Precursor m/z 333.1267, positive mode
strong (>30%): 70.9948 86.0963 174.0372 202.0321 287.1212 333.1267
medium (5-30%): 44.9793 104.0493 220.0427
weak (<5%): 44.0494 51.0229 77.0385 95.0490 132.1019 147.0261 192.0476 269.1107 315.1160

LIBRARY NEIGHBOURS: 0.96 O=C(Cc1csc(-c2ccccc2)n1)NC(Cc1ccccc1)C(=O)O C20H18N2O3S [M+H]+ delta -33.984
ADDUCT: [M+H]+
FORMULA: C17H20N2O3S
FRAGMENTS: 287.1212 C16H19N2OS+, 220.0427 C11H10NO2S+, 202.0321 C11H8NOS+, 174.0372 C10H8NS+, 86.0963 C5H12N+
SMILES: CC(C)CC(NC(=O)Cc1csc(-c2ccccc2)n1)C(=O)O
INSTRUMENT: Orbitrap ID-X, MSn scans merged into one pseudo-MS2
COLLISION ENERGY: NCE 20/30/40/60 merged
